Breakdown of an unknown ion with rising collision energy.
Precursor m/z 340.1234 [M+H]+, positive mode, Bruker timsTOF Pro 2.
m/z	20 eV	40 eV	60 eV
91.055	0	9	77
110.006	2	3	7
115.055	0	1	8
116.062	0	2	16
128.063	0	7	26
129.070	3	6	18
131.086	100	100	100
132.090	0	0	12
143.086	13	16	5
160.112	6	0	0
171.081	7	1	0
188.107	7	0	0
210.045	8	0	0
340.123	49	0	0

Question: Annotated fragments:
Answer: 131.086 C10H11+, 129.070 C10H9+, 128.063 C10H8+, 116.062 C9H8+, 91.055 C7H7+
Question: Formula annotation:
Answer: C17H17N5OS
Question: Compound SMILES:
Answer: O=C(Cn1nnc(-c2cccs2)n1)NC1CCCc2ccccc21
